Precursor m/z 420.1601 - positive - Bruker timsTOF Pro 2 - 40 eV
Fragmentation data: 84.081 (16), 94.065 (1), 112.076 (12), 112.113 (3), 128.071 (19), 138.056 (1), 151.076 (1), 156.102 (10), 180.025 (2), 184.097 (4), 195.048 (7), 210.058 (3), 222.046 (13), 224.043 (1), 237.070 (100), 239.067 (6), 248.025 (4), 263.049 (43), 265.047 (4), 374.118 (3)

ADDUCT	[M+H]+
FORMULA	C20H25N3O5S
SMILES	CCOC(=O)N1CCC(C(=O)Nc2nc(-c3ccc(OC)cc3OC)cs2)CC1
